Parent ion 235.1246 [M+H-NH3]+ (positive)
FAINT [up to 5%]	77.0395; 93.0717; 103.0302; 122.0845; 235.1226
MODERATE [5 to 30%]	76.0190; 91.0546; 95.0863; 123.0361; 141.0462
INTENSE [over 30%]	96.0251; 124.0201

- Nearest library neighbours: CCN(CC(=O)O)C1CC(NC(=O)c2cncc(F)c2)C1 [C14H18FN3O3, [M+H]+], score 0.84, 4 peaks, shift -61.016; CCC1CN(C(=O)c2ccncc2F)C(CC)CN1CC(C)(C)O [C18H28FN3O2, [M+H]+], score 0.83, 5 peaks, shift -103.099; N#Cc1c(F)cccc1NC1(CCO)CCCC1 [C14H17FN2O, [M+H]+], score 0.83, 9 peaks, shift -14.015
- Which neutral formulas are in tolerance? C15H22ClN (-0.8 ppm), C13H18FN3O (+1.9 ppm), C16H17N3 (+6.5 ppm); 9 CHNOPSFCl formulas within 10 ppm
- Proposed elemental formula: C13H18FN3O
- Write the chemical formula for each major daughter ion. 141.0462 C6H6FN2O+; 124.0201 C6H3FNO+; 123.0361 C6H4FN2+; 96.0251 C5H3FN+; 95.0863 C7H11+
- Structure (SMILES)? NCC(NC(=O)c1ccncc1F)C1CCCC1
- Instrument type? Bruker timsTOF Pro 2
- Which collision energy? 40 eV
- CCS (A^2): 150.0
